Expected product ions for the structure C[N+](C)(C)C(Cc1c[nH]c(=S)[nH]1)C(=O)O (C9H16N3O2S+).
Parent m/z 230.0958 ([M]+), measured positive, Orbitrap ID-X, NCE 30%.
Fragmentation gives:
60.081 33 C3H10N+
68.049 3 C4H6N+
69.057 4 C4H7N+
86.006 3
100.021 4
127.032 100 C5H7N2S+
143.027 2 C5H7N2OS+
186.106 11 C8H16N3S+
